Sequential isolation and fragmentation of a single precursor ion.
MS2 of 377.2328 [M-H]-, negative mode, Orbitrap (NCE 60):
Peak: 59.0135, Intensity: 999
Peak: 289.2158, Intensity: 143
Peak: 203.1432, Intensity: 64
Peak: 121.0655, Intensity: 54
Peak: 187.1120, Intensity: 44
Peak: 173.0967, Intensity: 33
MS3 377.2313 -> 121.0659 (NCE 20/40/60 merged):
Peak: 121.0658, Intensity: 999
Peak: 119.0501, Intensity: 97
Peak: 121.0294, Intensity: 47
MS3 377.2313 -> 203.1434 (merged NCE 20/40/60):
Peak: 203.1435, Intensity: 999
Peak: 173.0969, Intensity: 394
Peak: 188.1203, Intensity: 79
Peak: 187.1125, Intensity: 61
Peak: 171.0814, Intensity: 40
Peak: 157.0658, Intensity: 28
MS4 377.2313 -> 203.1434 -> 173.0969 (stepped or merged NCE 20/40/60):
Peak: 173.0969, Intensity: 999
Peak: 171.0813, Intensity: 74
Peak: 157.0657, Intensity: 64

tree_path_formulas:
C22H33O5- -(C14H24O4)-> C8H9O-
C22H33O5- -(C8H14O4)-> C14H19O- -(C2H6)-> C12H13O-
Q: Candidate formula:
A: C22H34O5
Q: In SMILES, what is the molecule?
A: CC(=O)OCC1=CC(=O)CC2C1(C)CCC(C)C2(C)CCC(C)CC(=O)O
Q: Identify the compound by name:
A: 5-[5-(acetyloxymethyl)-1,2,4a-trimethyl-7-oxo-3,4,8,8a-tetrahydro-2H-naphthalen-1-yl]-3-methylpentanoic acid
